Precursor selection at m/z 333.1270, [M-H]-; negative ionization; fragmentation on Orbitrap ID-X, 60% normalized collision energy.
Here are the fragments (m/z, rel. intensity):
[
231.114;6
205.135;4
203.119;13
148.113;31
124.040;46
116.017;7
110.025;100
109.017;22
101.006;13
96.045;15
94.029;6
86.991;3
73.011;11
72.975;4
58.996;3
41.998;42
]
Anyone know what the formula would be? C17H22N2O3S. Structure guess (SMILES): CCCCc1ccc(NC(=O)CN2C(=O)CSC(C)C2=O)cc1.
